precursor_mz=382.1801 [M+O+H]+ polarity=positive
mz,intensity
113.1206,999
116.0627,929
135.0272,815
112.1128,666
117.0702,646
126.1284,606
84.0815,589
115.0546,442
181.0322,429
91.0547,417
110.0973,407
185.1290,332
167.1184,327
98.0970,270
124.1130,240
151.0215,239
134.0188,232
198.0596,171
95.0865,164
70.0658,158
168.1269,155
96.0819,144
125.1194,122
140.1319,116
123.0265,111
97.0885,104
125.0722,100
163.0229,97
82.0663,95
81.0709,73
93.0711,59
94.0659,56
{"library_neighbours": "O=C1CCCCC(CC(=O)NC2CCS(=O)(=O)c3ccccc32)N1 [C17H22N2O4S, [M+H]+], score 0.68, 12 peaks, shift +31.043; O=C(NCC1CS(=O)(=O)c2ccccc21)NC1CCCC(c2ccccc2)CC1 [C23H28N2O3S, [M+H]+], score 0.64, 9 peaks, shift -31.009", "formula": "C18H27N3O3S", "diagnostic_ions": "91.0547 = benzyl/tropylium", "smiles": "CN1CCCCC(CNC(=O)NCC2CS(=O)(=O)c3ccccc32)C1", "name": "3-[(1,1-dioxo-2,3-dihydro-1lambda6-benzothiophen-3-yl)methyl]-1-[(1-methylazepan-3-yl)methyl]urea", "instrument": "Bruker timsTOF Pro 2", "collision_energy": "60 eV", "ccs": "184.1"}
